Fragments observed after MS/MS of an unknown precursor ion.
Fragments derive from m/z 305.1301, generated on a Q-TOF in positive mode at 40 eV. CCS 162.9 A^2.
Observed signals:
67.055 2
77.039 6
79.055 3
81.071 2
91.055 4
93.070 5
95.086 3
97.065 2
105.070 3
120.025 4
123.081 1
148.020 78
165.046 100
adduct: [M+H]+
neutral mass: 304.1223
precursor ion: C16H18FN2O3+
formula: C16H17FN2O3
smiles: N#Cc1c(F)cccc1C(=O)NC1CC(O)C12CCOCC2
